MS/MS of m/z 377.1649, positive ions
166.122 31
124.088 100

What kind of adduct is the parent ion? [M+H]+. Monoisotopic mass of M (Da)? 376.1569. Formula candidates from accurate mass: C10H26ClFN8O2S (+1.1 ppm), C18H24N4O3S (+1.9 ppm), C15H26Cl2N6O (+8.3 ppm); 97 CHNOPSFCl formulas within 10 ppm. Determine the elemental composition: C18H24N4O3S. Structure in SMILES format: Cn1cc(N2CCN(S(=O)(=O)c3cccc4c3OC(C)(C)C4)CC2)cn1. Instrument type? Bruker timsTOF Pro 2. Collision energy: 40 eV. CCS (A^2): 188.9.
